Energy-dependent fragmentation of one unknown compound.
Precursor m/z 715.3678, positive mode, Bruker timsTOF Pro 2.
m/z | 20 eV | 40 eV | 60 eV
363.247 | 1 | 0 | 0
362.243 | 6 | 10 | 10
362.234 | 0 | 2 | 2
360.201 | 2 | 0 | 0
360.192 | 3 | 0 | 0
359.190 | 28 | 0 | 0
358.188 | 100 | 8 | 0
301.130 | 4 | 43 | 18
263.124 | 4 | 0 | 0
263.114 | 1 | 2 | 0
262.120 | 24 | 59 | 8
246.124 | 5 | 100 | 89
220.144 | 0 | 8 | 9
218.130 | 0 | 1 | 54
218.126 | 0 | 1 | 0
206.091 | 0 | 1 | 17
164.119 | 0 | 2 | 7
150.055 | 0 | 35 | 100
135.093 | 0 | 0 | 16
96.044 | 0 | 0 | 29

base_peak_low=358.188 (C18H24N5O3+); base_peak_high=150.055 (C8H8NO2+)
Question: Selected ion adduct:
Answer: [2M+H]+
Question: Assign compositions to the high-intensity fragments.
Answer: 358.188 C18H24N5O3+; 301.130 C15H17N4O3+; 262.120 C13H16N3O3+; 246.124 C13H16N3O2+; 218.130 C12H16N3O+; 206.091 C10H12N3O2+; 150.055 C8H8NO2+; 135.093 C8H11N2+
Question: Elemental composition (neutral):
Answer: C18H23N5O3
Question: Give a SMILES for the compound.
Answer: Cc1ocnc1CNC(=O)C1CC(=O)N(C2CC2)C1c1cnn(C)c1C
